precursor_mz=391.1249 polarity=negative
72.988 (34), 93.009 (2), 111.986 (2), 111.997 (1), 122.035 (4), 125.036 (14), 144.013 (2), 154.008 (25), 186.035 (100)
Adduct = [M-H]-
Neutral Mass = 392.1318
Candidate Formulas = C18H21FN4O3S (+0.9 ppm), C17H23ClF6O (-5.1 ppm), C13H30ClN2O5PS (+5.1 ppm), C15H17FN8O4 (-8.9 ppm); 151 CHNOPSFCl formulas within 10 ppm
Formula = C18H21FN4O3S
Smiles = COC(=O)CCc1nnc(NC(=O)NC2(c3ccc(F)cc3)CCCC2)s1
Instrument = Bruker timsTOF Pro 2
Collision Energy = 40 eV
Ccs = 201.8
